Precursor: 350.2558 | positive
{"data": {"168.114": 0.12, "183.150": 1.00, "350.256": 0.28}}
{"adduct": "[M+H]+", "formula": "C18H31N5O2", "groups": "tertiary amine; urea; piperidine; piperazine", "smiles": "CC(C)CN1CCC(NC(=O)N2CCN(Cc3ccon3)CC2)CC1", "name": "N-[1-(2-methylpropyl)piperidin-4-yl]-4-[(1,2-oxazol-3-yl)methyl]piperazine-1-carboxamide", "instrument": "Bruker timsTOF Pro 2", "collision_energy": "20 eV", "ccs": "187.1"}
